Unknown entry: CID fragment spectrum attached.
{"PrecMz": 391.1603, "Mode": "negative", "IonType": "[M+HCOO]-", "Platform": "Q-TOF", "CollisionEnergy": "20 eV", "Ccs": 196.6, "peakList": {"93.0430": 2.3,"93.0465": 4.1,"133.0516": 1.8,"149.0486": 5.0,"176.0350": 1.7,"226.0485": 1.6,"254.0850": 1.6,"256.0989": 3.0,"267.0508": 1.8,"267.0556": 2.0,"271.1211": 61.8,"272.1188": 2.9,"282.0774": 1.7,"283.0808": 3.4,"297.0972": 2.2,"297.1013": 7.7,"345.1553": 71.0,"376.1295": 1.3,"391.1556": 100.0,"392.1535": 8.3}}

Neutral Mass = 346.1617
Precursor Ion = C16H22F3N4O4-
Fragments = 345.1553 C15H20F3N4O2-
Neutral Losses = CH2O2 (formic acid from the adduct) to 345.1553
Formula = C15H21F3N4O2
Rdbe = 6
Groups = secondary amine; urea; pyridine; piperidine; trifluoromethyl
Smiles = C1CNCCC1CNC(=O)NCc1ccc(OCC(F)(F)F)nc1
